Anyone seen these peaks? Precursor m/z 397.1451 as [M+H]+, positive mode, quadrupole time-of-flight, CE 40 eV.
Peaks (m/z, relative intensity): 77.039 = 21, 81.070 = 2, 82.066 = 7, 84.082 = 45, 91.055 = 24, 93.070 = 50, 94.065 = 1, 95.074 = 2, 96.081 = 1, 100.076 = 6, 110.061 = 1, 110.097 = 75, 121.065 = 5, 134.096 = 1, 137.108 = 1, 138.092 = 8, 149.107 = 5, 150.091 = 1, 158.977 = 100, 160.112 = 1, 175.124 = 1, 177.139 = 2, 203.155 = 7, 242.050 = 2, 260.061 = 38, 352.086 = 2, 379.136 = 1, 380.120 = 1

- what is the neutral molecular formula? C20H26Cl2N2O2
- Compound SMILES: NC1(C(=O)N2CCC(OCc3ccc(Cl)c(Cl)c3)CC2)CC2(CCC2)C1
